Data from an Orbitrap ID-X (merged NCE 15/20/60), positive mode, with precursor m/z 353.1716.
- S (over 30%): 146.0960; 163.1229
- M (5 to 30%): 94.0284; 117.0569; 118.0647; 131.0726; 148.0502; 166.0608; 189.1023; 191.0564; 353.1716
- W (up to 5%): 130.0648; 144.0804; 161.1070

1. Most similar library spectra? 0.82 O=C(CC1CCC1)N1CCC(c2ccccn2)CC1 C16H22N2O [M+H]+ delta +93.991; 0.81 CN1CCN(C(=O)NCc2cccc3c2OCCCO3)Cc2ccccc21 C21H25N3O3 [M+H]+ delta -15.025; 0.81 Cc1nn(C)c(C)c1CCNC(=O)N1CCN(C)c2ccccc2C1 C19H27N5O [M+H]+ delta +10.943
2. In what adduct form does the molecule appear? [M+H]+
3. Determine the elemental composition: C18H20N6O2
4. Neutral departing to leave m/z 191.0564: C10H14N2
5. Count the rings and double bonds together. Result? 12
6. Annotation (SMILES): O=C(NCc1nc(-c2ccco2)n[nH]1)N1CCC(c2ccccn2)CC1
